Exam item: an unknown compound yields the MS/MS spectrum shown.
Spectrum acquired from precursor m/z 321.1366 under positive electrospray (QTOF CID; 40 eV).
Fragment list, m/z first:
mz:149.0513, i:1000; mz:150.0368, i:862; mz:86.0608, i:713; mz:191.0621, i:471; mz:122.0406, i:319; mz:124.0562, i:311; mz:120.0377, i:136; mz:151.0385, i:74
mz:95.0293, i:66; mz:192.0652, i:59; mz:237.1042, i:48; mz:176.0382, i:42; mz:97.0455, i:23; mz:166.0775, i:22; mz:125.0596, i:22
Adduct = [M+H]+
Formula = C15H17FN4O3
Smiles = O=C(NC(c1noc(C)n1)c1ccccc1F)C1CNCCO1
